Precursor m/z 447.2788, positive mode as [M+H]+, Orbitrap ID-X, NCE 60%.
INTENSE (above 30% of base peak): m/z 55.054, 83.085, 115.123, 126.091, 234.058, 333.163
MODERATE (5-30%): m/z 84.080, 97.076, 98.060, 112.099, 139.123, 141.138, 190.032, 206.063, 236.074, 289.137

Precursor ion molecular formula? C24H39N4O2S+. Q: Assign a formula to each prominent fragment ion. 234.058 C12H12NO2S+; 126.091 C7H12NO+; 115.123 C6H15N2+. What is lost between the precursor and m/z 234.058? C12H27N3. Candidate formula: C24H38N4O2S. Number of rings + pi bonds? 8. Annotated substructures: amide, tertiary amine, piperidine, piperazine, thiophene. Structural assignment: CCN1CCN(CCNC(=O)C2CCc3sc(C(=O)N4CCC(C)CC4)cc3C2)CC1.
